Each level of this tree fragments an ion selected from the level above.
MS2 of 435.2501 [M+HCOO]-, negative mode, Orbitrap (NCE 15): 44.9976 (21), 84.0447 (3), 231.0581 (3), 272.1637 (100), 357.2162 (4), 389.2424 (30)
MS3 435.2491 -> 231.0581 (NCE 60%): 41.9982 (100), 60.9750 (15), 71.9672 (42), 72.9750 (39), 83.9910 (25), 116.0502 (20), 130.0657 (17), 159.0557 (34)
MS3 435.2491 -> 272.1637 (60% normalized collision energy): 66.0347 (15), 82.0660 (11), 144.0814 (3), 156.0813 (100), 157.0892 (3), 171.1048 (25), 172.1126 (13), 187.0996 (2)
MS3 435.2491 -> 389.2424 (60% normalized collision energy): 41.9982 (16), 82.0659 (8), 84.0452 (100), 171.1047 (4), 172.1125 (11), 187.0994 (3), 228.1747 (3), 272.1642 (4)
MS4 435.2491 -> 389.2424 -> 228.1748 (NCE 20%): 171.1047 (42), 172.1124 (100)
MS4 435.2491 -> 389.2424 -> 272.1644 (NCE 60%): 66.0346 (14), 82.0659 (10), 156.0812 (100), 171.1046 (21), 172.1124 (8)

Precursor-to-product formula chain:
C23H35N2O6- -(C6H13NO4)-> C17H22NO2-
C23H35N2O6- -(CH2O2)-> C22H33N2O4- -(C6H11NO4)-> C16H22N-
C23H35N2O6- -(CH2O2)-> C22H33N2O4- -(C5H11NO2)-> C17H22NO2-
{"formula": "C22H34N2O4", "smiles": "COC(=O)CCCNC(=O)C(CC(C)C)NC(=O)c1ccc(C(C)(C)C)cc1"}
